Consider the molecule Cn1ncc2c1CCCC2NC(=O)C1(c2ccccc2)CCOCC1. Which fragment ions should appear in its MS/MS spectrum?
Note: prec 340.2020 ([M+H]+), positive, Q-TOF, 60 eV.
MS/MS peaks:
[77.039, 9] = C6H5+; [91.055, 10] = C7H7+; [93.058, 10] = C6H7N+; [94.066, 25] = C6H8N+; [103.055, 3] = C8H7+; [106.066, 4] = C7H8N+; [107.068, 4]; [108.081, 11] = C7H10N+
[118.065, 4] = C8H8N+; [119.061, 8] = C7H7N2+; [120.069, 11] = C7H8N2+; [133.076, 5] = C8H9N2+; [135.092, 100] = C8H11N2+
CCS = 185.2
